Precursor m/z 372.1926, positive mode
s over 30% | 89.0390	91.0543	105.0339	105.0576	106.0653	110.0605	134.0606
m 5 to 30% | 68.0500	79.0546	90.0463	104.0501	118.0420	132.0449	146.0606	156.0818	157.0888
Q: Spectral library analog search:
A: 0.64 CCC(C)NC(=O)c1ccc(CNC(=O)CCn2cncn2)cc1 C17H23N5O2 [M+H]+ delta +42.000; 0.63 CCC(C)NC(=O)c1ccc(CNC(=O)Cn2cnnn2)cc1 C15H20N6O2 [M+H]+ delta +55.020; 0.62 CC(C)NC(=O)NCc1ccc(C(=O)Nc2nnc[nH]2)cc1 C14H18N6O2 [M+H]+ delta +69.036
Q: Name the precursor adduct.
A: [M+H]+
Q: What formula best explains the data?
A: C20H25N3O4
Q: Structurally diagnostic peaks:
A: 105.0339 = benzoyl; 91.0543 = benzyl/tropylium
Q: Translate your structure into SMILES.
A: Cc1noc(C)c1CCC(=O)NCc1ccc(C(=O)N2CCOCC2)cc1
Q: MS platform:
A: Bruker timsTOF Pro 2
Q: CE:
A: 60 eV
Q: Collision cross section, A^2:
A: 180.5
